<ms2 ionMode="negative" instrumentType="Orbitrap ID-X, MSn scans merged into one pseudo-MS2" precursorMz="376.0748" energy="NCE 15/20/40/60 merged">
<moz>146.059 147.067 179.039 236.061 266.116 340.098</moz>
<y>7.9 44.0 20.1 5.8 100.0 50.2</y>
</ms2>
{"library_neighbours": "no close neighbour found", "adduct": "[M+Cl]-", "neutral_mass": "341.1059", "formula": "C15H15N7OS", "rdbe": "12", "smiles": "Cc1cc(C)n2nc(SCC(=O)NN=Cc3cccnc3)nc2n1"}
